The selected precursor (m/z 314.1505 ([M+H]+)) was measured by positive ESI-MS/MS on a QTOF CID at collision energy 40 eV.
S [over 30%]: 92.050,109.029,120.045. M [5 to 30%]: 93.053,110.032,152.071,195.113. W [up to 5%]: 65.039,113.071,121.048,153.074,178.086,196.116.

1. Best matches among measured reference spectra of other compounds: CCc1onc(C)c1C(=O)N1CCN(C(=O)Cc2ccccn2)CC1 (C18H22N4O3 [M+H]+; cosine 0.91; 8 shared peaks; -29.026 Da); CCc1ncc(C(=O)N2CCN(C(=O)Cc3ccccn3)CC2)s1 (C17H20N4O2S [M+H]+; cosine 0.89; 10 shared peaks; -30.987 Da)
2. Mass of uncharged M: 313.1426
3. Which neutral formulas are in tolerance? C11H25Cl2N5O (-1.3 ppm), C8H21FN7O3P (+1.5 ppm), C17H19N3O3 (+1.9 ppm), C12H20ClN7O (+4.6 ppm), C15H16FN7 (-6.1 ppm); 35 CHNOPSFCl formulas within 10 ppm
4. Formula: C17H19N3O3
5. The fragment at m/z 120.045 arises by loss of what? C10H14N2O2
6. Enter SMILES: C(=O)(c1ccc(C)o1)N1CCN(C(=O)Cc2ccccn2)CC1
